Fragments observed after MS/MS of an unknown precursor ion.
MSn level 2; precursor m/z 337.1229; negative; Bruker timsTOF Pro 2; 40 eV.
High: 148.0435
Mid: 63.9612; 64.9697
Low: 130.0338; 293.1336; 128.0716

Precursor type [M-H]-; M(neutral) = 337.1229 + 1.0073 = 338.1302 Da.
Taking C16H22N2O4S from the 66 candidates at 10 ppm (+0.4 ppm error, RDBE 7).
Top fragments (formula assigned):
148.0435 C5H10NO2S-, loss of C11H11NO2
64.9697 HO2S-, loss of C16H20N2O2
63.9612 O2S-, loss of C16H21N2O2
Fragment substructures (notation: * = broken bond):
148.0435 *C1CCCN(S(*)(=O)=O)C1
Assigned: 1-[(4-methyl-1,2,3,4-tetrahydroisoquinolin-2-yl)sulfonyl]piperidine-3-carboxylic acid / C16H22N2O4S / CC1CN(S(=O)(=O)N2CCCC(C(=O)O)C2)Cc2ccccc21
